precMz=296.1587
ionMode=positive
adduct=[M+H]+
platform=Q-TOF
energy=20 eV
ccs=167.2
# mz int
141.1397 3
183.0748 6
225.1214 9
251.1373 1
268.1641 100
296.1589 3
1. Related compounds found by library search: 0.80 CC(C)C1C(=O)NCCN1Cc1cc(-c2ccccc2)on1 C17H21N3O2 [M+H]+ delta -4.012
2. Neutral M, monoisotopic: 295.1508
3. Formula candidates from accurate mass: C15H22FN3S (-1.4 ppm), C12H20F3N3O2 (+2.2 ppm), C8H22N7O3P (-2.5 ppm), C15H19F2N3O (+6.1 ppm), C9H21N5O6 (+7.6 ppm); 17 CHNOPSFCl formulas within 10 ppm
4. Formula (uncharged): C12H20F3N3O2
5. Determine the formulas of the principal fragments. 268.1641 C11H21F3N3O+, 225.1214 C9H16F3N2O+, 183.0748 C6H10F3N2O+, 141.1397 C8H17N2+
6. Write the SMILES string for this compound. CC(C)CC1C(=O)NCCN1CC(=O)NCC(F)(F)F
